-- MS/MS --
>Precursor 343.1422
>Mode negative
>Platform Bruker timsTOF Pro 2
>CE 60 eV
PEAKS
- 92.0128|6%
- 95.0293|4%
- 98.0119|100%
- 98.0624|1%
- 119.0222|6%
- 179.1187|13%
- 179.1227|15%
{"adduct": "[M-H]-", "neutral_mass": "344.1485", "formula": "C17H20N4O4", "precursor_ion": "C17H19N4O4-", "smiles": "O=C1NC2(CCCCCCC2)C(=O)N1Cc1nc(-c2ccoc2)no1", "name": "3-{[3-(furan-3-yl)-1,2,4-oxadiazol-5-yl]methyl}-1,3-diazaspiro[4.7]dodecane-2,4-dione"}
